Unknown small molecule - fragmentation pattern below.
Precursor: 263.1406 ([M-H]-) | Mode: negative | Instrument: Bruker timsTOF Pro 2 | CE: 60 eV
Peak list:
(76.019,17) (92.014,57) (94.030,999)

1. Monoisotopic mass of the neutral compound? 264.1474
2. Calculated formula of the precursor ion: C14H19N2O3-
3. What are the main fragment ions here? 94.030 C5H4NO-, 92.014 C5H2NO-
4. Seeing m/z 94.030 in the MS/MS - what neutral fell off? C9H15NO2
5. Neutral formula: C14H20N2O3
6. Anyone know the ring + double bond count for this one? 6
7. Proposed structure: CCC1(CO)CCCN(C(=O)c2cccc(=O)[nH]2)C1
